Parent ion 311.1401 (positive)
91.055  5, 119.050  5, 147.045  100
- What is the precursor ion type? [M+H]+
- Formula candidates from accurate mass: C18H18N2O3 (+3.5 ppm), C16H15FN6 (-4.5 ppm), C11H23FN4OS2 (+10.0 ppm); 39 CHNOPSFCl formulas within 10 ppm
- MolecularFormula: C18H18N2O3
- Annotated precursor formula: C18H19N2O3+
- Label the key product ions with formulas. 147.045 C9H7O2+; 119.050 C8H7O+; 91.055 C7H7+
- SMILES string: NC(=O)CCN(C(=O)c1ccc2c(c1)CCO2)c1ccccc1
- Instrument: Bruker timsTOF Pro 2
- CE: 40 eV
- CCS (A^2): 171.8
